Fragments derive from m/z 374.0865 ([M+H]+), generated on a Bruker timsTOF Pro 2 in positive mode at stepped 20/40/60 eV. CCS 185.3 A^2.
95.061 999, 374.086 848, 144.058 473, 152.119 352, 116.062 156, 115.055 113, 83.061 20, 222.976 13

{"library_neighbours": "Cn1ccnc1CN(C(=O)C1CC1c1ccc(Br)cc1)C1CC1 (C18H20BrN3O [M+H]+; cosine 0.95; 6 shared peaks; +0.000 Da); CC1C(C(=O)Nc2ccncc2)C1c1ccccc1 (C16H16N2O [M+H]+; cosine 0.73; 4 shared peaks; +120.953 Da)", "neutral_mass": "373.0790", "formula": "C18H20BrN3O", "precursor_ion": "C18H21BrN3O+", "fragments": "152.119 C8H14N3+, 144.058 C8H6N3+, 116.062 C9H8+, 115.055 C9H7+, 95.061 C5H7N2+", "rdbe": "10", "smiles": "Cn1ccnc1CN(C(=O)C1CC1c1cccc(Br)c1)C1CC1", "name": "2-(3-bromophenyl)-N-cyclopropyl-N-[(1-methyl-1H-imidazol-2-yl)methyl]cyclopropane-1-carboxamide"}
